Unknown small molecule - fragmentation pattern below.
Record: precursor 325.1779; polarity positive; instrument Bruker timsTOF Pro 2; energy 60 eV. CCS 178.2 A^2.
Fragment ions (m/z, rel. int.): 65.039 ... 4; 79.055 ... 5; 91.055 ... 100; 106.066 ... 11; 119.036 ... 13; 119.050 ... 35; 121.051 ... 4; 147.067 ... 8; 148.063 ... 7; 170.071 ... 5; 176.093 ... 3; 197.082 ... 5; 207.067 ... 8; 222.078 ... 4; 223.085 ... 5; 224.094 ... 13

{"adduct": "[M+H]+", "formula": "C17H20N6O", "smiles": "CCn1cnc2c(NCc3cccc(C(=O)N(C)C)c3)ncnc21", "name": "3-{[(9-ethyl-9H-purin-6-yl)amino]methyl}-N,N-dimethylbenzamide"}
